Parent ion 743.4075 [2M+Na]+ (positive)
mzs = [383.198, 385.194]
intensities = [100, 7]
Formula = C17H32N2O4S
Precursor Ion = C34H64N4NaO8S2+
Instrument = Bruker timsTOF Pro 2
Collision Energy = 20 eV
Ccs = 267.4
